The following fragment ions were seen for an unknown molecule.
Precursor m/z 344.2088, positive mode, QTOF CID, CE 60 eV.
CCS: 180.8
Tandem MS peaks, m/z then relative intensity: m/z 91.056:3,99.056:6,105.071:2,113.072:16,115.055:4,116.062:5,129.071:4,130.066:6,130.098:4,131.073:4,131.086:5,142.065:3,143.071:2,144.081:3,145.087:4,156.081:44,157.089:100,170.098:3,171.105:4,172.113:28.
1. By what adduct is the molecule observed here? [M+H]+
2. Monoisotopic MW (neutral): 343.2008
3. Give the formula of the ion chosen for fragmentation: C18H26N5O2+
4. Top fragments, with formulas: 172.113 C12H14N+, 171.105 C12H13N+, 157.089 C11H11N+, 156.081 C11H10N+, 130.098 C5H12N3O+, 130.066 C9H8N+, 113.072 C5H9N2O+, 99.056 C4H7N2O+
5. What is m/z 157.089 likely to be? C11H11N+
6. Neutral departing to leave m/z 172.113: C6H12N4O2
7. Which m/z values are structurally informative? 130.066 = indolylmethyl (quinolinium)
8. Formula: C18H25N5O2
9. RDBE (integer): 9
10. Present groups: urea, benzene ring, indole
11. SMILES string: CNC(=O)NC1CN(C(=O)NCCc2cn(C)c3cc(C)ccc23)C1
